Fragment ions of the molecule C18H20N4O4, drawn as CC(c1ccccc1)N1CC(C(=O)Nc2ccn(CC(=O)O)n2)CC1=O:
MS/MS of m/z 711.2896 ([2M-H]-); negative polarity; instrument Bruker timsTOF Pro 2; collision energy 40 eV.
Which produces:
# +++ (above 30% of base peak)
355.1414,231.1127
# ++ (5-30%)
311.1508,214.0870,193.0733,98.0246
Collision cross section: 256.6
